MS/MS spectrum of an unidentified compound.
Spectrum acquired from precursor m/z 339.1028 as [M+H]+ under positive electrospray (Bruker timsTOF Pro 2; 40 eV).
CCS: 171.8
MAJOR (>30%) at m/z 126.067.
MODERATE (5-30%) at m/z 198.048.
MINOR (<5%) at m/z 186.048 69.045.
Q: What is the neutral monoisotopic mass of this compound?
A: 338.0946
Q: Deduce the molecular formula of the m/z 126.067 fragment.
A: C5H8N3O+
Q: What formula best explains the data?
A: C15H16ClFN4O2
Q: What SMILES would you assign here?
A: Cc1nn(CC(=O)N2CCCc3c(F)ccc(Cl)c32)c(=O)n1C
